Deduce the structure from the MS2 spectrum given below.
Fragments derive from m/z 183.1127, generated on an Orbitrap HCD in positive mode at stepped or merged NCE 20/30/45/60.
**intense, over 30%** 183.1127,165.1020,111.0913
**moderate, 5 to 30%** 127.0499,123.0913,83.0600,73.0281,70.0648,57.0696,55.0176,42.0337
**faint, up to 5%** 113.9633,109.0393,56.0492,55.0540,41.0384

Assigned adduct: [M+H]+. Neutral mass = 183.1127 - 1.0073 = 182.1054 Da.
5 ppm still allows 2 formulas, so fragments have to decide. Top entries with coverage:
C9H14N2O2 -0.6 ppm, 99%
C4H15ClN6 +4.1 ppm, 7%
The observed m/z 111.0913 matches C6H11N2+, which is contained in C9H14N2O2 and absent from C4H15ClN6.
Given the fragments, C9H14N2O2 is the most plausible formula (-0.6 ppm; RDBE 4).
Product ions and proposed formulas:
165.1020 C9H13N2O+, loss of water (H2O)
123.0913 C7H11N2+, loss of acetic acid (C2H4O2)
111.0913 C6H11N2+, loss of C3H4O2
73.0281 C3H5O2+, loss of C6H10N2
55.0176 C3H3O+, loss of C6H12N2O
Interpreted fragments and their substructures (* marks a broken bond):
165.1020 *C(=O)CCn1nc(C)c(C)c1C
123.0913 *Cn1nc(C)c(C)c1C
111.0913 *n1nc(C)c(C)c1C
73.0281 *CCC(=O)O
Taken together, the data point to Cc1nn(CCC(=O)O)c(C)c1C (C9H14N2O2).
